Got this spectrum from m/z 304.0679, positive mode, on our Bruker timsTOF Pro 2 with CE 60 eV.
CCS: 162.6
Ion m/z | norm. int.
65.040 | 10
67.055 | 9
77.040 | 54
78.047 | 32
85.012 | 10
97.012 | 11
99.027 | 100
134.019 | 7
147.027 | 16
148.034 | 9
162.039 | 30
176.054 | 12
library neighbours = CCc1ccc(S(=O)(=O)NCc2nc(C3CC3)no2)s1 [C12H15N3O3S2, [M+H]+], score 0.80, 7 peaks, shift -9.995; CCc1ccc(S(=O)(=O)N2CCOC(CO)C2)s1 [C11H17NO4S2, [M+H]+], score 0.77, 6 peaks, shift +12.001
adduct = [M+H]+
candidate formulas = C13H13N5S2 (-2.0 ppm), C12H17NO4S2 (+2.4 ppm), C14H16Cl2FNO (+4.4 ppm), C12H9F4N3O2 (-8.1 ppm); 53 CHNOPSFCl formulas within 10 ppm
formula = C12H17NO4S2
fragments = 99.027 C5H7S+; 97.012 C5H5S+; 78.047 C6H6+; 77.040 C6H5+; 65.040 C5H5+
smiles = CCc1ccc(S(=O)(=O)N2CC(C)C(C(=O)O)C2)s1
name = rac-(3R,4R)-1-[(5-ethylthiophen-2-yl)sulfonyl]-4-methylpyrrolidine-3-carboxylic acid
